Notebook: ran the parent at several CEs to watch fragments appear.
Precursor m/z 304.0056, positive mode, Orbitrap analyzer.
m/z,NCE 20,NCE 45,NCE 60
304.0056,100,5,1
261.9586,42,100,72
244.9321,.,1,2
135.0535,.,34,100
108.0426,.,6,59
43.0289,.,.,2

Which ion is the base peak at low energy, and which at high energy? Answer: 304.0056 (C8H11IN5+) and 135.0535 (C5H5N5+), respectively.
- What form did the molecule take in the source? [M+H]+
- Assigned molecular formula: C8H10IN5
- Canonical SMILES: CC(C)n1nc(I)c2c(N)ncnc21
